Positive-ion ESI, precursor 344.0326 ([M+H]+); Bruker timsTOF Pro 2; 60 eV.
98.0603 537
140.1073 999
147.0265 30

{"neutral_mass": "343.0242", "formula": "C14H18BrNO2S", "fragments": "147.0265 C9H7S+; 140.1073 C8H14NO+; 98.0603 C5H8NO+", "groups": "amide; benzene ring; pyrrolidine; aryl bromide", "smiles": "O=C(CCCS(=O)c1ccc(Br)cc1)N1CCCC1"}
